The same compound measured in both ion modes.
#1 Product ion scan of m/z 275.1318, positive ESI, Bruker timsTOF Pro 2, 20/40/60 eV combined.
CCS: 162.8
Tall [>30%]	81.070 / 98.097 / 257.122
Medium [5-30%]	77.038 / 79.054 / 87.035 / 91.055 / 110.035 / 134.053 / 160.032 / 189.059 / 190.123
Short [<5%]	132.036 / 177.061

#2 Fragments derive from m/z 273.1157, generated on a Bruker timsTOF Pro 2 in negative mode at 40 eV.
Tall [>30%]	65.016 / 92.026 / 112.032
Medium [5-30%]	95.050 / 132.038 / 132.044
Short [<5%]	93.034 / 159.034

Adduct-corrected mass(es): 274.1245 from 275.1318 as [M+H]+; 274.1230 from 273.1157 as [M-H]-.
Q: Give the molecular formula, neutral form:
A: C11H16F2N4O2
Q: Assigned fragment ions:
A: from the [M+H]+ precursor, 257.122 C11H15F2N4O+, 189.059 C6H7F2N4O+, 134.053 C4H6F2N3+, 98.097 C6H12N+, 81.070 C6H9+
Q: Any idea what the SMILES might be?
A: FC(F)n1cc(NC(=O)NCC2CCCC2O)cn1
